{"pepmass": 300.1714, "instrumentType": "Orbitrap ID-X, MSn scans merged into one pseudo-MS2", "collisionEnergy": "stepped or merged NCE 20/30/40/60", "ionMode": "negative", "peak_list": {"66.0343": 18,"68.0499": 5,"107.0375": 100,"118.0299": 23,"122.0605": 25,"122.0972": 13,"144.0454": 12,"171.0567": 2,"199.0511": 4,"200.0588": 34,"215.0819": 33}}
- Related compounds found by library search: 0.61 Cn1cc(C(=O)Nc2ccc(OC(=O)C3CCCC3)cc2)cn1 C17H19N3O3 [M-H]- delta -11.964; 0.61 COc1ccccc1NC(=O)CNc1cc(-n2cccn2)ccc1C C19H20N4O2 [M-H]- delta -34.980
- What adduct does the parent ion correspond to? [M-H]-
- Top-ranked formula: C17H23N3O2
- Looking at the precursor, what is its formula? C17H22N3O2-
- Formula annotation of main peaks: 215.0819 C12H11N2O2-; 200.0588 C11H8N2O2-; 122.0605 C7H8NO-; 118.0299 C7H4NO-; 107.0375 C6H5NO-
- Give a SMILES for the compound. COc1ccc(NC(=O)NCC#CCN2CCCCC2)cc1
